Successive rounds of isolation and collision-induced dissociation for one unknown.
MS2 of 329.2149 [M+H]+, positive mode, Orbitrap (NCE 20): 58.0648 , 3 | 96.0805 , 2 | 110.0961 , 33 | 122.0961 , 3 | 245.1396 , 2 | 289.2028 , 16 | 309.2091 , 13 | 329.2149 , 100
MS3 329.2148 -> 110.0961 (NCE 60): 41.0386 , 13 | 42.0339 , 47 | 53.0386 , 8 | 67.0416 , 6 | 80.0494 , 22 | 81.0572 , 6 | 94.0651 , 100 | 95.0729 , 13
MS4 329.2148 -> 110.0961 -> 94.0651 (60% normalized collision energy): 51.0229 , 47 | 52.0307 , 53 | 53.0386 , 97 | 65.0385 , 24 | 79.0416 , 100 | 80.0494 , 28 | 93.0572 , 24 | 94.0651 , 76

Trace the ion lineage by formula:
C16H27F2N4O+ -(C9H15F2N3O)-> C7H12N+ -(CH4)-> C6H8N+
- Provide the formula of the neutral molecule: C16H26F2N4O
- Inferred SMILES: Cc1nn(C(F)F)c(C)c1CC(=O)NCCC1CCN(C)CC1
